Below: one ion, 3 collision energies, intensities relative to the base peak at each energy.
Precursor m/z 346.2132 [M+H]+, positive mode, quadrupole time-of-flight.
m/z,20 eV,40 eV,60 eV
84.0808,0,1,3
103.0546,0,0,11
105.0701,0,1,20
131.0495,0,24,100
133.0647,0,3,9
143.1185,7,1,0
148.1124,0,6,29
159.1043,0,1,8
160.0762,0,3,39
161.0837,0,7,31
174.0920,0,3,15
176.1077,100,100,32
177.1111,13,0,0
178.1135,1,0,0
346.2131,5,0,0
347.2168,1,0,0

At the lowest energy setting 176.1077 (C11H14NO+) is the base peak; at the highest, 131.0495 (C9H7O+) is.
Fragments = 176.1077 C11H14NO+, 174.0920 C11H12NO+, 161.0837 C10H11NO+, 160.0762 C10H10NO+, 148.1124 C10H14N+, 131.0495 C9H7O+, 105.0701 C8H9+, 103.0546 C8H7+
Formula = C19H27N3O3
Smiles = CC(=O)NC1CCCN(C(=O)C2(N(C)C)COc3ccccc3C2)C1
